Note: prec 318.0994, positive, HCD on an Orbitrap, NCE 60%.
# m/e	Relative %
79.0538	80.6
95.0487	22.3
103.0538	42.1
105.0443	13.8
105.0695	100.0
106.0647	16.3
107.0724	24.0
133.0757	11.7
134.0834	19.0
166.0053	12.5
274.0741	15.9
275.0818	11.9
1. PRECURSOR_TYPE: [M+H]+
2. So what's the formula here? C16H16ClN3O2
3. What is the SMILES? COc1ccc(Cl)cc1NC(=O)c1cc2c(nn1)CCCC2
